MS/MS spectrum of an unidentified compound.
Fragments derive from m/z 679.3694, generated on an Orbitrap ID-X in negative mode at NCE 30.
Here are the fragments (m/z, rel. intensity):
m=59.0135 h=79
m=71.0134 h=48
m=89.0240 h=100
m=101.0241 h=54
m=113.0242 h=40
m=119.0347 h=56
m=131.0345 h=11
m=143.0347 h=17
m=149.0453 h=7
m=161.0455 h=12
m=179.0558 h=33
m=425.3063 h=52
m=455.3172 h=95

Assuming [M-H]-, what neutral mass results? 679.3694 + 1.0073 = 680.3767 Da.
Q: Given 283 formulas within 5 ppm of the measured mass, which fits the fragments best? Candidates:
C28H51F3N10O4S -0.1 ppm, 100%
C36H55F2N2O6P +0.1 ppm, 100%
C23H57N10O9PS -0.2 ppm, 100%
C34H58F2O9S -0.4 ppm, 100%
C36H56O12 -0.7 ppm, 100%
Candidate C36H56O12 preferred (-0.7 ppm, RDBE 9); candidates such as C34H58F2O9S achieve the same coverage only with more heteroatom kinds.
MS2 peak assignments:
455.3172 C29H43O4-, loss of C7H12O8
119.0347 C4H7O4-, loss of C32H48O8
101.0241 C4H5O3-, loss of C32H50O9
89.0240 C3H5O3-, loss of C33H50O9
59.0135 C2H3O2-, loss of C34H52O10; acetate or sugar cross-ring ion
Answer: Tenuifolin; C36H56O12; C1C2C3=CCC4C5(C)CC(O)C(OC6OC(CO)C(O)C(O)C6O)C(C)(C(=O)O)C5CCC4(C)C3(CO)CCC2(C(=O)O)CCC1(C)C
Assign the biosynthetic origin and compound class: Terpenoids / Triterpenoids / Oleanane triterpenoids
